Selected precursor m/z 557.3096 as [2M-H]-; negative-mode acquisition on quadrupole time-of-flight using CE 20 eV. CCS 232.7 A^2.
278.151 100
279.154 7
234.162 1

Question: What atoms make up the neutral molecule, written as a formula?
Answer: C14H21N3O3
Question: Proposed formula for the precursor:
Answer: C28H41N6O6-
Question: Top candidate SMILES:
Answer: CCCn1nc(C)c(C(=O)N2CCC(C(=O)O)C2)c1C
Question: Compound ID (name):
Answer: 1-(3,5-dimethyl-1-propyl-1H-pyrazole-4-carbonyl)pyrrolidine-3-carboxylic acid
